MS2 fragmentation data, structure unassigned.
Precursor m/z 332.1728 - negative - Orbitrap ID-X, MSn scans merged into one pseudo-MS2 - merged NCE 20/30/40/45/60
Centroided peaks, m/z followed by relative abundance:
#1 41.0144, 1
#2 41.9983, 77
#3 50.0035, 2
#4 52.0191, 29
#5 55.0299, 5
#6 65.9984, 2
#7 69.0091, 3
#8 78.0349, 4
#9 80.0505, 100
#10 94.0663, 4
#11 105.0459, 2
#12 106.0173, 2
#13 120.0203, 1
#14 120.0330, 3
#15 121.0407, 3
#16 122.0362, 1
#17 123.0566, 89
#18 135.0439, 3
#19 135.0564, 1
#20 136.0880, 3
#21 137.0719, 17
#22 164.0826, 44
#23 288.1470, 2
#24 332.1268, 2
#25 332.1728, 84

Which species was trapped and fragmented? [M-H]-. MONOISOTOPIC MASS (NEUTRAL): 333.1801. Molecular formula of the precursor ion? C16H22N5O3-. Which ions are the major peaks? 123.0566 C6H7N2O-, 80.0505 C5H6N-, 41.9983 CNO-. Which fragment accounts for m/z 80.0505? C5H6N-. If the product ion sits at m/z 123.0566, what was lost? C10H15N3O2. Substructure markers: 41.9983 = cyanate. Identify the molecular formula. C16H23N5O3. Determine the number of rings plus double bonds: 8. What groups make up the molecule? amide, lactam, pyrazole. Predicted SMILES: CC1=NNC(=O)C1CCNC(=O)c1nn(C)c2c1CC(C)OC2C.
